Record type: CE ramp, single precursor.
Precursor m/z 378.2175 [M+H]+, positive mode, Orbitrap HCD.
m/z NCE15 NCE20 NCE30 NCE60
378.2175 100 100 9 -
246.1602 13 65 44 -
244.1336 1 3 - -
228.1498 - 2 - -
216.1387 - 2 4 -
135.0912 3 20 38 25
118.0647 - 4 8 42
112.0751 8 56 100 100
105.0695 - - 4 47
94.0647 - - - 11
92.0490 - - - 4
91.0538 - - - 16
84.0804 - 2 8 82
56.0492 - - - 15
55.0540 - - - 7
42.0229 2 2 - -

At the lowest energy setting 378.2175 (C23H28N3O2+) is the base peak; at the highest, 112.0751 (C6H10NO+) is.
fragments: 246.1602 C14H20N3O+, 135.0912 C8H11N2+, 118.0647 C8H8N+, 112.0751 C6H10NO+, 105.0695 C8H9+, 94.0647 C6H8N+, 91.0538 C7H7+, 84.0804 C5H10N+
formula: C23H27N3O2
smiles: O=C(NC1CC1c1cccnc1)C1CCN(C(=O)CCc2ccccc2)CC1
